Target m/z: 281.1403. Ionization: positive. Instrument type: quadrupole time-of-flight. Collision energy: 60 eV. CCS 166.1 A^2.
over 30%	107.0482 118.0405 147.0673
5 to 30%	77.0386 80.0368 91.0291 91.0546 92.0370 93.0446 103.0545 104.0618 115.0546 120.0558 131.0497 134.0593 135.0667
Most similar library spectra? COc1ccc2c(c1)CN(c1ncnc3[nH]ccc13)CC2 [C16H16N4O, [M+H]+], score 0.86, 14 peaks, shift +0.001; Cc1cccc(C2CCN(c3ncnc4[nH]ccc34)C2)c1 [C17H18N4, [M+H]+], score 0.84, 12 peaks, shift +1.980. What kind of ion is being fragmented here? [M+H]+. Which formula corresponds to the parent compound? C16H16N4O. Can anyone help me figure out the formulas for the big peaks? 147.0673 C7H7N4+, 131.0497 C9H7O+, 118.0405 C6H4N3+, 107.0482 C7H7O+, 103.0545 C8H7+. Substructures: methoxy, benzene ring, pyrimidine. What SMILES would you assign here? COc1cccc2c1CCN(c1ncnc3[nH]ccc13)C2. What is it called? 5-methoxy-2-{7H-pyrrolo[2,3-d]pyrimidin-4-yl}-1,2,3,4-tetrahydroisoquinoline.
